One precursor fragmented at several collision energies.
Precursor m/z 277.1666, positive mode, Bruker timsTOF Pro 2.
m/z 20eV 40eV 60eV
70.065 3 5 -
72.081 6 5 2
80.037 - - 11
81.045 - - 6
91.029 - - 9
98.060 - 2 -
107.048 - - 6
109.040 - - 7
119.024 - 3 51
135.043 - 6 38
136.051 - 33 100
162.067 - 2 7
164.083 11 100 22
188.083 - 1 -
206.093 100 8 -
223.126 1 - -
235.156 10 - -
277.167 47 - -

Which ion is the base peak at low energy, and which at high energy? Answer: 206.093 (C10H12N3O2+) and 136.051 (C6H6N3O+), respectively.
Q: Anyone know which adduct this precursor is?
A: [M+H]+
Q: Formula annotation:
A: C14H20N4O2
Q: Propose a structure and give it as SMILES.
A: CCN(C(C)=O)c1ccc(NC(=O)N2CCCC2)cn1
